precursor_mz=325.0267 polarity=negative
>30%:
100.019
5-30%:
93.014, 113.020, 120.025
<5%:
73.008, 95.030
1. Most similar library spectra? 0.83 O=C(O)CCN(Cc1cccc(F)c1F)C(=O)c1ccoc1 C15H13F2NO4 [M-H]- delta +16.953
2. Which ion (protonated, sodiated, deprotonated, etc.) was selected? [M-H]-
3. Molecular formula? C14H9F3N2O2S
4. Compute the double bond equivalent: 10
5. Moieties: nitrile; sulfonamide; benzene ring; aryl fluoride
6. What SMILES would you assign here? N#Cc1ccc(F)c(CNS(=O)(=O)c2cc(F)ccc2F)c1
7. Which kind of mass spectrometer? Bruker timsTOF Pro 2
8. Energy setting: 60 eV
9. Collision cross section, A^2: 165.5
